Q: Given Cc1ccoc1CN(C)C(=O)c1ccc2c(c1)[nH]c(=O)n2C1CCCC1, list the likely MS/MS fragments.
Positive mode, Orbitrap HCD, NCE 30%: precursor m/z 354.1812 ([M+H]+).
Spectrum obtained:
- dominant, >30%: 229.0973,95.0488,146.0962
- intermediate, 5-30%: 161.0344,135.0438
- minor, <5%: 144.0809,207.0762,151.1226
